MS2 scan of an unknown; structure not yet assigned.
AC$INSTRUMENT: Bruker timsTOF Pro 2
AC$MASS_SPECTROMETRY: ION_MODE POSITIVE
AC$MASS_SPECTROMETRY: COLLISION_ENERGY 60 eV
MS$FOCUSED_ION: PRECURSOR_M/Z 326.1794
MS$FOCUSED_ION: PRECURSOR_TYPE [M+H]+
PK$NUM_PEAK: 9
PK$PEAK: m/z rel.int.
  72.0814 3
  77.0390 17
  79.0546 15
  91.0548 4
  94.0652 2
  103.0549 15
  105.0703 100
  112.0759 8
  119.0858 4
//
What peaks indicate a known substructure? 77.0390 = phenyl. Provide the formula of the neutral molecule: C17H27NO3S. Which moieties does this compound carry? amide, benzene ring. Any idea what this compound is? N-[2-methyl-2-(2-methylphenyl)propyl]-2-(propane-1-sulfonyl)propanamide. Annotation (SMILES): CCCS(=O)(=O)C(C)C(=O)NCC(C)(C)c1ccccc1C.
